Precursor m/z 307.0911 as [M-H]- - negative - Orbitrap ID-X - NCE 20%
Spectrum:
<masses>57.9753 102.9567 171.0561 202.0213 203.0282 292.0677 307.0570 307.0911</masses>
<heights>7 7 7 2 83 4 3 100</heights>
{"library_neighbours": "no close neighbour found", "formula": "C18H16N2OS", "fragments": "292.0677 C17H12N2OS-, 203.0282 C10H7N2OS-, 171.0561 C10H7N2O-", "neutral_losses": "CH3 (a methyl radical) to 292.0677", "smiles": "CC(Sc1nc(=O)cc(-c2ccccc2)[nH]1)c1ccccc1"}
